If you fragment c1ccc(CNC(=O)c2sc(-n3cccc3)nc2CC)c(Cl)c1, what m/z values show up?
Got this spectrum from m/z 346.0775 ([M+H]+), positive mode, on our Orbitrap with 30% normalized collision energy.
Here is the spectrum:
[125.015, 46] <C7H6Cl+>, [177.048, 4] <C9H9N2S+>, [179.064, 32] <C9H11N2S+>, [205.043, 33] <C10H9N2OS+>, [346.078, 100] <C17H17ClN3OS+>
